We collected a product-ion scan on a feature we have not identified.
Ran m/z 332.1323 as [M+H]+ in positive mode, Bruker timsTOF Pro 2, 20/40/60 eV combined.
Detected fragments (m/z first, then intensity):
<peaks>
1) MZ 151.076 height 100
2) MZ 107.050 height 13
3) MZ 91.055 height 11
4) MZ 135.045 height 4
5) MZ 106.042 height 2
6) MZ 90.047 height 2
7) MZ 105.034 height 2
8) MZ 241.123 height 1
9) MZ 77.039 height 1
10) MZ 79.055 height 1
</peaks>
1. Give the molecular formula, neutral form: C18H21NO3S
2. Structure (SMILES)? COc1ccc(CNC(=O)CSCc2ccccc2)cc1OC
